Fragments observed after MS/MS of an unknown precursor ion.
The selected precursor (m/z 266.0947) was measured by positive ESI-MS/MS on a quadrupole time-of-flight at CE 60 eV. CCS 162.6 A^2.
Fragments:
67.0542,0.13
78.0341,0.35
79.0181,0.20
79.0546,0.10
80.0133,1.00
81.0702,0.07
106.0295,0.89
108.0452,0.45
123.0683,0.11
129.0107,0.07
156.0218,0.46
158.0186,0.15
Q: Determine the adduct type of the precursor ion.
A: [M+H]+
Q: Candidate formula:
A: C14H16ClNO2
Q: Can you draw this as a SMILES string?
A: COc1ccc(NC(=O)CC2C=CCC2)cc1Cl
